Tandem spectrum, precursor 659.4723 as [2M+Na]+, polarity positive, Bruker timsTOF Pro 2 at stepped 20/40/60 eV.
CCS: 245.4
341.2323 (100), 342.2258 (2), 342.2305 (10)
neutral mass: 318.2420
formula: C18H30N4O
fragments: 341.2323 C18H30N4NaO+
smiles: Cc1nn(C)c(C)c1CCNC(=O)N1CCCC1C1CCCC1
